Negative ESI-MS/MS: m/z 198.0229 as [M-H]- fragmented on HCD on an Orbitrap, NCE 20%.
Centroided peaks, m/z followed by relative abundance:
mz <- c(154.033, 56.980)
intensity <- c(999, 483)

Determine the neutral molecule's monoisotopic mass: 199.0303. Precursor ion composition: C8H8NO3S-. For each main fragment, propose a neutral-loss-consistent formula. 154.033 C7H8NOS-. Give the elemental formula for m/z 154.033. C7H8NOS-. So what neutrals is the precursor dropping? CO2 (carbon dioxide) to 154.033. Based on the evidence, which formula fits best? C8H9NO3S. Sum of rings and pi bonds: 5. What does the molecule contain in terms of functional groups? carboxylic acid, thiazole. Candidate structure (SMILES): c1(C2CCCO2)ncc(C(=O)O)s1.
